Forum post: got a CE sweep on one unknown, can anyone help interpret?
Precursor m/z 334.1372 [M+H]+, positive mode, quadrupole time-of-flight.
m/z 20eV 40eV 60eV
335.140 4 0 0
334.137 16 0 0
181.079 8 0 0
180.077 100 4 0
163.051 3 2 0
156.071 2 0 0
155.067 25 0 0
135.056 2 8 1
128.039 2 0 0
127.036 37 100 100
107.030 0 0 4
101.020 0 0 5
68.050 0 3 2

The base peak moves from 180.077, C8H10N3O2+, at the lowest energy to 127.036, C7H5F2+, at the highest.
- Formula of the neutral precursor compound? C17H17F2N3O2
- Resolved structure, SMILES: CCC(NC(=O)c1cc(=O)[nH]c(C2CC2)n1)c1cc(F)ccc1F
